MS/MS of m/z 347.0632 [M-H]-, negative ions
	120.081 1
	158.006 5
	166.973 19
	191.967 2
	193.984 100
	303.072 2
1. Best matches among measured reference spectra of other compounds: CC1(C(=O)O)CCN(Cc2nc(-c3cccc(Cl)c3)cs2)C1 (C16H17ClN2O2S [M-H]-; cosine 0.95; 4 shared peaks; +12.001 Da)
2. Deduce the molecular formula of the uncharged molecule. C17H17ClN2O2S
3. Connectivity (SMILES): O=C(O)C1CC2CCC1N2Cc1nc(-c2cccc(Cl)c2)cs1
4. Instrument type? Bruker timsTOF Pro 2
5. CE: 40 eV
6. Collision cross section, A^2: 192.3
